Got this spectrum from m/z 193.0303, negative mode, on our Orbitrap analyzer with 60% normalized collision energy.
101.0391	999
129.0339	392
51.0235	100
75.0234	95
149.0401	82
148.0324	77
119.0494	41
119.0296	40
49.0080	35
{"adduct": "[M-H]-", "neutral_mass": "194.0379", "formula": "C10H7FO3", "fragments": "149.0401 C9H6FO-, 129.0339 C9H5O-, 101.0391 C8H5-", "smiles": "O=C(O)Cc1coc2cc(F)ccc12"}
